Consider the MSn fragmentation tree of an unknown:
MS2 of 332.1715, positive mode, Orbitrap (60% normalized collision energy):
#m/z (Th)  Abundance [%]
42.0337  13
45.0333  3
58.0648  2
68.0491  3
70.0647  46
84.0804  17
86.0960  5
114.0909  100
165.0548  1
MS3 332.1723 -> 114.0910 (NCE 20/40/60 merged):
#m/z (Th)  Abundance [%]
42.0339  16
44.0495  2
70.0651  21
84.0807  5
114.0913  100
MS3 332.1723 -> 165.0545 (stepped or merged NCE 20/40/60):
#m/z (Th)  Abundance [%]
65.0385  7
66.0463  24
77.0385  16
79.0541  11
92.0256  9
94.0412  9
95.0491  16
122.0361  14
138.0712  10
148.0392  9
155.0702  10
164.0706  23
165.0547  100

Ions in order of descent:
C16H22N5O3+ -(C10H10N4O2)-> C6H12NO+
Question: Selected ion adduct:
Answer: [M+H]+
Question: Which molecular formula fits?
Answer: C16H21N5O3
Question: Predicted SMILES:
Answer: O=C(Nc1cnn(CCN2CCOCC2)c1)c1cc(C2CC2)on1
